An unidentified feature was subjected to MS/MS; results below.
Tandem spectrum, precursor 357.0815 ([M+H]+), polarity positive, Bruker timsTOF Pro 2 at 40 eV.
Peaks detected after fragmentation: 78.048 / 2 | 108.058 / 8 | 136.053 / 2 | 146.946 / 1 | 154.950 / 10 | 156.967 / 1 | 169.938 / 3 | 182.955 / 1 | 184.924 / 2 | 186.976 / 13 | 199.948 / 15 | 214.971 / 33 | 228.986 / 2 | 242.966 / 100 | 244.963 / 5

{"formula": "C15H21BrN2O3", "smiles": "CNC1CCN(C(=O)c2cc(OC)c(Br)c(OC)c2)CC1"}
